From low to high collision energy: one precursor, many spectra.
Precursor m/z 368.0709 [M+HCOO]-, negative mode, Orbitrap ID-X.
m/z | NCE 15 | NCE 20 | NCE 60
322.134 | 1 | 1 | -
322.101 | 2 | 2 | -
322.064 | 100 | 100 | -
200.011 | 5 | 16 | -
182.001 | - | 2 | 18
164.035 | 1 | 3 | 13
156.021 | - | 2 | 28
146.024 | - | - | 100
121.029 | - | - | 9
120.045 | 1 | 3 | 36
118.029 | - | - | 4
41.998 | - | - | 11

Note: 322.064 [C16H14ClFNO3-] is the top peak at low CE, replaced by 146.024 [C8H4NO2-] once the energy is high.
FORMULA: C16H15ClFNO3
SMILES: O=C(NCc1ccc(Cl)c(O)c1)OCCc1ccc(F)cc1
NAME: 4-FLUOROPHENETHYL 4-CHLORO-3-HYDROXYBENZYLCARBAMATE
